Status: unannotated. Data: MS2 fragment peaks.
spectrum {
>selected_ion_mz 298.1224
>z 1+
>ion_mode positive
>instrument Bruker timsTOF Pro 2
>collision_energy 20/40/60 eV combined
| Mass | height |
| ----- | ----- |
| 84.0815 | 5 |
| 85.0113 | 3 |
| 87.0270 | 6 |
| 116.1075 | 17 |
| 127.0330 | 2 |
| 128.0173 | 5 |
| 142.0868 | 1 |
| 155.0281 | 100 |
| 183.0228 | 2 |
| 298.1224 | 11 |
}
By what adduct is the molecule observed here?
[M+H]+
Calc. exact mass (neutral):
297.1147
Looking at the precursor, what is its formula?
C13H20N3O3S+
Product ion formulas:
155.0281 C6H7N2OS+; 116.1075 C6H14NO+; 84.0815 C5H10N+
Composition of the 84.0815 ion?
C5H10N+
Anyone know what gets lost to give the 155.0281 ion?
C7H13NO2
Any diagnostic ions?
84.0815 = tetrahydropyridinium (piperidine type)
Identify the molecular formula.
C13H19N3O3S
Compute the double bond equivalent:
6
Identify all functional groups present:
amide, methoxy, piperidine, thiazole
Substance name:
N-(4,5-dimethyl-1,3-thiazol-2-yl)-2-(3-methoxypiperidin-1-yl)-2-oxoacetamide
Report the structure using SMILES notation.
C1C(OC)CCCN1C(=O)C(=O)Nc1nc(C)c(C)s1
